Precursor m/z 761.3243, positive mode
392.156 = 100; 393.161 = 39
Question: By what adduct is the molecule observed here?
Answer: [2M+Na]+
Question: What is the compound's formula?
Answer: C18H22F3N3O2
Question: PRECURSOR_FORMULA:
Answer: C36H44F6N6NaO4+
Question: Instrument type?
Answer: Bruker timsTOF Pro 2
Question: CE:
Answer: 20/40/60 eV combined
